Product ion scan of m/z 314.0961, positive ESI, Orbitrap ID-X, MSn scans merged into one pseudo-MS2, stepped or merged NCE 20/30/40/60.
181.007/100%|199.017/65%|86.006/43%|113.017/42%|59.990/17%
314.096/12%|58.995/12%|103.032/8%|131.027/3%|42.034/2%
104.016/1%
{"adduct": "[M+H]+", "candidate_formulas": "C14H9F2N7 (+0.2 ppm), C11H18F2NO5P (-0.8 ppm), C16H15N3O2S (+1.0 ppm), C11H18F3N3S2 (-1.9 ppm); 25 CHNOPSFCl formulas within 5 ppm", "formula": "C16H15N3O2S", "fragments": "181.007 C7H5N2O2S+, 113.017 C4H5N2S+, 58.995 C2H3S+", "smiles": "C1CSc2ncc(C(=O)N3c4ccccc4CC3C)c(=O)n21"}
